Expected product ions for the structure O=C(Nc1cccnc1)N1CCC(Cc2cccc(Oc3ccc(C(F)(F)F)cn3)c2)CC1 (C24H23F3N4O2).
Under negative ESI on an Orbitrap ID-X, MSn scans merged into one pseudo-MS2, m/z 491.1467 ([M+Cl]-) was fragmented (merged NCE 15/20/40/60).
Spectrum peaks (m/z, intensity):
dominant [above 30% of base peak]	455.168 / 491.145 / 119.025 / 162.017
intermediate [5-30%]	41.998 / 335.136
